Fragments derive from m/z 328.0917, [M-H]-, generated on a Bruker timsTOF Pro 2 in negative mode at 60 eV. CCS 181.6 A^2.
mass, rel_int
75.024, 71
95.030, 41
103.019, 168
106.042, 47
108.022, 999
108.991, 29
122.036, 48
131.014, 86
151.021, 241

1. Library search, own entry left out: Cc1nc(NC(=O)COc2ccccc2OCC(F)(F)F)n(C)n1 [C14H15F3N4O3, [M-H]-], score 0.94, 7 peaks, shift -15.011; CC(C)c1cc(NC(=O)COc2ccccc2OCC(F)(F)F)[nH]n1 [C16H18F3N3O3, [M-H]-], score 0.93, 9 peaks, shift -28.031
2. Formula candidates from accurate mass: C14H14F3N3O3 (+0.8 ppm), C8H15F3N7O2P (+3.9 ppm), C19H20ClNS (-4.6 ppm), C9H17F2N5O4S (+6.2 ppm); 61 CHNOPSFCl formulas within 10 ppm
3. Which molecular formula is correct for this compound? C14H14F3N3O3
4. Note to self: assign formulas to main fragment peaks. 151.021 C8H4FO2-; 131.014 C8H3O2-; 122.036 C5H4N3O-; 103.019 C7H3O-; 75.024 C6H3-
5. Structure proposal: Cc1cc(NC(=O)COc2ccccc2OCC(F)(F)F)[nH]n1
